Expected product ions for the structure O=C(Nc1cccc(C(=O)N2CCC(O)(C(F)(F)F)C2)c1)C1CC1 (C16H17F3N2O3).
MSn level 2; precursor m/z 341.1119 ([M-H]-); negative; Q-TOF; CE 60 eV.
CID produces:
++ [5-30%]: m/z 68.997, 82.030, 90.035, 110.025, 117.045, 120.045, 131.061, 144.046, 145.041, 147.057, 188.071, 203.081, 213.066, 215.079
+++ [30-100%]: m/z 84.046, 92.051, 148.076, 159.068, 160.077, 185.072
Ion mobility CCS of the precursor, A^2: 171.7
